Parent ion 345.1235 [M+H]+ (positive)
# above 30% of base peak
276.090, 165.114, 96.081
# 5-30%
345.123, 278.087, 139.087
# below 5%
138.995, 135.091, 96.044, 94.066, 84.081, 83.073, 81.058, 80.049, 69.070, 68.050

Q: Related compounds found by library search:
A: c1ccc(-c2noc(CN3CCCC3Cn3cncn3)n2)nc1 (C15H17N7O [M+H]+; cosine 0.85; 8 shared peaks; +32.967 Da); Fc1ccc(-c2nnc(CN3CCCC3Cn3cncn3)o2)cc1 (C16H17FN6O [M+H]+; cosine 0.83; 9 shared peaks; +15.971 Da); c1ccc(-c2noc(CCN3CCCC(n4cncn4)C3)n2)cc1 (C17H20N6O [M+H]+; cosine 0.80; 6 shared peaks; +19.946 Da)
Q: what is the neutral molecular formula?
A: C16H17ClN6O
Q: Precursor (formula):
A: C16H18ClN6O+
Q: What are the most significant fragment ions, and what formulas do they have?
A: 276.090 C14H15ClN3O+, 165.114 C8H13N4+, 96.081 C6H10N+
Q: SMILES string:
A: Clc1ccccc1-c1nnc(CN2CCCC2Cn2cncn2)o1
Q: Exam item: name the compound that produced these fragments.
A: 2-(2-chlorophenyl)-5-({2-[(1H-1,2,4-triazol-1-yl)methyl]pyrrolidin-1-yl}methyl)-1,3,4-oxadiazole
Q: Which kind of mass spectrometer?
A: Bruker timsTOF Pro 2
Q: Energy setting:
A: 20/40/60 eV combined
Q: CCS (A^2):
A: 180.5
